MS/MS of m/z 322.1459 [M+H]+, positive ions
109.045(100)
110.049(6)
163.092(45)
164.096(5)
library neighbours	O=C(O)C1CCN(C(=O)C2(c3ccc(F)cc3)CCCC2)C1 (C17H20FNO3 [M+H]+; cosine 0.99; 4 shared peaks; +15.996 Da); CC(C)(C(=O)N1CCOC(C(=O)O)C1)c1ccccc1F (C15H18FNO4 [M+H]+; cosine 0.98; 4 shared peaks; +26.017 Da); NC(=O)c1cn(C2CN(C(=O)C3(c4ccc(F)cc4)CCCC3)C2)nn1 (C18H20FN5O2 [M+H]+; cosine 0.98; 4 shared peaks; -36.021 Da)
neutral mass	321.1376
formula	C17H20FNO4
precursor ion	C17H21FNO4+
fragments	163.092 C11H12F+; 109.045 C7H6F+
diagnostic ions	109.045 = fluorobenzyl
smiles	N1(C(=O)C2(c3cccc(F)c3)CCCC2)CCOC(C(=O)O)C1
instrument	Bruker timsTOF Pro 2
collision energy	40 eV
ccs	168.2
